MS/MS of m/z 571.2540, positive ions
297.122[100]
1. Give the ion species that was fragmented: [2M+Na]+
2. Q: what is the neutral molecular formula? C15H18N2O3
3. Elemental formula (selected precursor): C30H36N4NaO6+
4. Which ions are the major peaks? 297.122 C15H18N2NaO3+
5. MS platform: Bruker timsTOF Pro 2
6. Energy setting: 20 eV
7. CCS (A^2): 236.4
